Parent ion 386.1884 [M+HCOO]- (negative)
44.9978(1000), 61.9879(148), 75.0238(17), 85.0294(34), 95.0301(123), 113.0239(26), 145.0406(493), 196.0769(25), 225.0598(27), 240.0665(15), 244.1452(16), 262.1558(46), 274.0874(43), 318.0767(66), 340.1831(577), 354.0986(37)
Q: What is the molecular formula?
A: C20H24FN3O
Q: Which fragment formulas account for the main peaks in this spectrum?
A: 340.1831 C20H23FN3O-, 145.0406 C8H5N2O-, 95.0301 C6H4F-
Q: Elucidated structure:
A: CCN(CC)CCN1C(=O)c2ccccc2NC1c1cccc(F)c1
Q: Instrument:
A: Orbitrap ID-X
Q: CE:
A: merged NCE 15/20/60
